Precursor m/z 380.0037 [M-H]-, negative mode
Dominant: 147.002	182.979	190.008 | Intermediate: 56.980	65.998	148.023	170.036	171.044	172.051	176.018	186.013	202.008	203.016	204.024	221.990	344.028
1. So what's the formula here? C16H13Cl2N3O2S
2. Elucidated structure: O=C(NCC(O)c1cccc(Cl)c1)c1cn[nH]c1-c1ccc(Cl)s1
3. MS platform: Orbitrap ID-X
4. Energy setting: NCE 45
